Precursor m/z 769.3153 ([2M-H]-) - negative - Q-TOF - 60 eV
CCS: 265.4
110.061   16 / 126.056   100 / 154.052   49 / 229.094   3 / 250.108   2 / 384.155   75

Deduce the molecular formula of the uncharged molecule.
C18H22F3N3O3
Please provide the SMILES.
O=C(O)C1CCCN1CC(=O)N1CCN(c2cccc(C(F)(F)F)c2)CC1
